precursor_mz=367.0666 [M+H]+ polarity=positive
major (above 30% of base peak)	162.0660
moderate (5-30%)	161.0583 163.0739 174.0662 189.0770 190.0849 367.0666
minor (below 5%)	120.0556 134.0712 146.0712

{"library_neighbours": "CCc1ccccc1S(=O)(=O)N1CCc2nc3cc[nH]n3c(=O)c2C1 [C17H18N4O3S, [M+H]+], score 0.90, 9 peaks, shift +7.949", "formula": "C15H12F2N4O3S", "smiles": "O=c1c2c(nc3cc[nH]n13)CCN(S(=O)(=O)c1cc(F)cc(F)c1)C2", "instrument": "Orbitrap ID-X", "collision_energy": "NCE 45"}
